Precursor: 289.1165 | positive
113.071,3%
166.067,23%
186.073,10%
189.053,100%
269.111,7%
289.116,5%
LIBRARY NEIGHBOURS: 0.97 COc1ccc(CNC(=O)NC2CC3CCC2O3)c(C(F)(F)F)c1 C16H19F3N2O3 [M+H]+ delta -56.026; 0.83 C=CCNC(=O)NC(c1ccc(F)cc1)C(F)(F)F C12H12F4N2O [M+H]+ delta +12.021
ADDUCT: [M+H]+
FORMULA: C13H15F3N2O2
FRAGMENTS: 269.111 C13H15F2N2O2+; 189.053 C9H8F3O+
SMILES: c1c(OC)ccc(CNC(=O)NC2CC2)c1C(F)(F)F
NAME: 3-cyclopropyl-1-{[4-methoxy-2-(trifluoromethyl)phenyl]methyl}urea
INSTRUMENT: Bruker timsTOF Pro 2
COLLISION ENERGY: 20 eV
CCS: 158.5
